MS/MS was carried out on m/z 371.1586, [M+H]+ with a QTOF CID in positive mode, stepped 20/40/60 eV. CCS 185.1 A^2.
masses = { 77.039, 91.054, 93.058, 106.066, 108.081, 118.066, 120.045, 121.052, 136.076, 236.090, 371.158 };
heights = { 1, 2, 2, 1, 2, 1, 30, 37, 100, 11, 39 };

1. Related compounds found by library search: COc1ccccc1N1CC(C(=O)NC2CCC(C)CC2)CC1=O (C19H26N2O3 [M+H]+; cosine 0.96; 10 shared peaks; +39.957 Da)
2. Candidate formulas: C19H25F2O3P (+1.0 ppm), C18H21F3N2O3 (+2.4 ppm), C10H23FN8O4S (-9.1 ppm); 86 CHNOPSFCl formulas within 10 ppm
3. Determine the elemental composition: C18H21F3N2O3
4. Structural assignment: COc1ccccc1N1CC(C(=O)N2CCC(C(F)(F)F)CC2)CC1=O
5. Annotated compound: 1-(2-methoxyphenyl)-4-[4-(trifluoromethyl)piperidine-1-carbonyl]pyrrolidin-2-one
